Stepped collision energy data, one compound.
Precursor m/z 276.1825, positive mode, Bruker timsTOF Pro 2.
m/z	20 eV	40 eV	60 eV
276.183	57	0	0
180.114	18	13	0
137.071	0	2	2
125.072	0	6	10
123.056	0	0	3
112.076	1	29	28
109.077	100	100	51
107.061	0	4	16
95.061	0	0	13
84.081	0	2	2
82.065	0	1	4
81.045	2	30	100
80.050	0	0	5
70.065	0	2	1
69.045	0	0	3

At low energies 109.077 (C6H9N2+) dominates the spectrum; 81.045 (C4H5N2+) does so at high energies.
Precursor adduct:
[M+H]+
What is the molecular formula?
C14H21N5O
Connectivity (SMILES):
CCn1ccnc1CN1CCOC(Cn2cccn2)C1
